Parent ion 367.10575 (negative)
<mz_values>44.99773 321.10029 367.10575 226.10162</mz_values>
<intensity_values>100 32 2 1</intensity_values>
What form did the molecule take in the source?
[M+HCOO]-
Candidate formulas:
C10H20F2O9 (0.0 ppm), C11H20Cl2N6O (-0.1 ppm), C12H17F3N4OS (+0.1 ppm), C12H23ClF3O2P (-0.3 ppm); 31 CHNOPSFCl formulas within 5 ppm
Elemental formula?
C12H17F3N4OS
Name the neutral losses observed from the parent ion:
CH2O2 (formic acid from the adduct) to 321.10029
What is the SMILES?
CCCNC(=O)C1CCCN(c2nc(C(F)(F)F)ns2)C1
MS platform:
Orbitrap ID-X
Collision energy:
NCE 15%
